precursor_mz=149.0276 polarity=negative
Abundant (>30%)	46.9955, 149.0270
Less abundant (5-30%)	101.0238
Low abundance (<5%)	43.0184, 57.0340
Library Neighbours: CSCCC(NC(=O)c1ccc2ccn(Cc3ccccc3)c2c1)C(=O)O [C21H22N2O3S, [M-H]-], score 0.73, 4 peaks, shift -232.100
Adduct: [M-H]-
Neutral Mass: 150.0351
Candidate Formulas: C5H10O3S (-1.3 ppm), C3H4F2N4O (-2.9 ppm), C6H3FN4 (+4.7 ppm)
Formula: C5H10O3S
Fragments: 101.0238 C4H5O3-; 57.0340 C3H5O-; 46.9955 CH3S-; 43.0184 C2H3O-
Rdbe: 1
Class: Lipids and lipid-like molecules / Fatty Acyls
Np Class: Fatty acids / Fatty Acids and Conjugates
Smiles: CSCCC(O)C(=O)O
Name: 2-Hydroxy-4-(methylthio)butyric acid
Reported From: Arabidopsis thaliana
Instrument: Orbitrap ID-X
Collision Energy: merged NCE 20/30/60
